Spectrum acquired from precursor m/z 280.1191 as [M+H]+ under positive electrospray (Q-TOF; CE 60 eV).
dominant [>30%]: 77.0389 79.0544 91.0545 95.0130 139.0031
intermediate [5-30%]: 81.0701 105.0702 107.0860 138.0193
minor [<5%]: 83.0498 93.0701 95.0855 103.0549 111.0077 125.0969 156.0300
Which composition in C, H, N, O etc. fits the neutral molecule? C14H17NO5. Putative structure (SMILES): O=C(O)c1ccc(C(=O)NC2CCCC3OCCC23)o1.
